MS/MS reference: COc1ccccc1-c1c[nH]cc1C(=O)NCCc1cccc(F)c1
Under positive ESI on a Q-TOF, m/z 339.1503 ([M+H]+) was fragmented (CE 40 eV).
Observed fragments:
mz,RelativeIntensity,Ion
103.0546,73,C8H7+
123.0611,99,C8H8F+
143.0738,64,
159.0685,363,
172.0766,162,
174.0921,645,
185.0480,999,
200.0712,531,C12H10NO2+
